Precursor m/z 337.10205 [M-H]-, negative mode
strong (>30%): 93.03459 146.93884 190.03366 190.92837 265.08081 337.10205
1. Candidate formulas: C13H23ClF4OS (-0.3 ppm), C19H18N2O2S (+1.3 ppm), C14H13F3N6O (-2.9 ppm), C16H22ClF3S (+3.1 ppm); 41 CHNOPSFCl formulas within 5 ppm
2. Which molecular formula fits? C19H18N2O2S
3. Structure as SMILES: Cc1nc(-c2ccc(NC(=O)C(C)Oc3ccccc3)cc2)cs1
4. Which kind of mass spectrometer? Orbitrap ID-X
5. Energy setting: NCE 20
